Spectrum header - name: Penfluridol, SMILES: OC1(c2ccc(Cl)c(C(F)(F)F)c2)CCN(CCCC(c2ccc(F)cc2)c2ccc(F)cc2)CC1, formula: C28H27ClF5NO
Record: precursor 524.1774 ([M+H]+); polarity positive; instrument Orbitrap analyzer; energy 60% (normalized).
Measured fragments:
strong (>30%): 109.0446
medium (5-30%): 149.0760 203.0669 123.0603 147.0604 135.0603 183.0607
weak (<5%): 103.0540 56.0493 83.0289
